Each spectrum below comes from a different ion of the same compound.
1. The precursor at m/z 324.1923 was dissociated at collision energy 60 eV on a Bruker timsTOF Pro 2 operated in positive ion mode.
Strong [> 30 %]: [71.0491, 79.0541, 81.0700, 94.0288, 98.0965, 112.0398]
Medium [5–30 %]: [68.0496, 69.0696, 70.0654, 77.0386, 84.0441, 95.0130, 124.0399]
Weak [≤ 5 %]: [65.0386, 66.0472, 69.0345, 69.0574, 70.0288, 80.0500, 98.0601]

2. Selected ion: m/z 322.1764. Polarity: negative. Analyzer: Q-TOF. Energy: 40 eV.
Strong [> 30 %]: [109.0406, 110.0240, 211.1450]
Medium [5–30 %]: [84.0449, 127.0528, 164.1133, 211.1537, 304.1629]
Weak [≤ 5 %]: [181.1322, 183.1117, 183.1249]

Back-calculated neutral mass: 323.1850 from 324.1923 as [M+H]+; 323.1837 from 322.1764 as [M-H]-.
Formula	C16H25N3O4
Fragments	from the [M-H]- precursor, 304.1629 C16H22N3O3-; 183.1117 C9H15N2O2-; 110.0240 C5H4NO2-; 109.0406 C5H5N2O-; 84.0449 C4H6NO-
Smiles	C1(C(=O)NCC2(CCNC(=O)C3CC3C(N)=O)CC2)CCCO1
